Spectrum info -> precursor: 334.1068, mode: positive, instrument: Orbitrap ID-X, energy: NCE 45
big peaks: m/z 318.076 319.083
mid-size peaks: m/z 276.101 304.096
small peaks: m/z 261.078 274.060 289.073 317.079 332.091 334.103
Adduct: [M+H]+
Neutral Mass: 333.1001
Candidate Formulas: C15H16ClN5O2 (+0.8 ppm), C10H21F2N3O3S2 (+0.9 ppm), C20H15NO4 (-1.8 ppm); 36 CHNOPSFCl formulas within 5 ppm
Formula: C20H15NO4
Precursor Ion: C20H16NO4+
Np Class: Alkaloids; Tyrosine alkaloids; Isoquinoline alkaloids
Groups: aniline nitrogen, benzene ring
Name: Dihydrosanguinarine
Smiles: CN1Cc2c(ccc3c2OCO3)-c2ccc3cc4c(cc3c21)OCO4
